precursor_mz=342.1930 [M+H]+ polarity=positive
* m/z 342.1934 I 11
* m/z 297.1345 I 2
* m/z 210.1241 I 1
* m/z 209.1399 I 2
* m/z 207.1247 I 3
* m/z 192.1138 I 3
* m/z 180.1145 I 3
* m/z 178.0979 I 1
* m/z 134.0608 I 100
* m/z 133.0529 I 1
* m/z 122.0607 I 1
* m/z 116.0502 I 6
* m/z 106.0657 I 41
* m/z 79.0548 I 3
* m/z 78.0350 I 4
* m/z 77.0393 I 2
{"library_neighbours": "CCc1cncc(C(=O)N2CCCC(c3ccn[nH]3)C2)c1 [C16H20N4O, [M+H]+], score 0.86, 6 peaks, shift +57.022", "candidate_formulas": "C18H23N5O2 (+1.6 ppm), C14H28FNO7 (+2.2 ppm), C15H29F2NO3S (+6.2 ppm); 32 CHNOPSFCl formulas within 10 ppm", "formula": "C18H23N5O2", "precursor_ion": "C18H24N5O2+", "smiles": "CCc1cnccc1C(=O)N1CCC(c2cc(O)nc(N(C)C)n2)C1", "instrument": "Bruker timsTOF Pro 2", "collision_energy": "40 eV", "ccs": "179.5"}
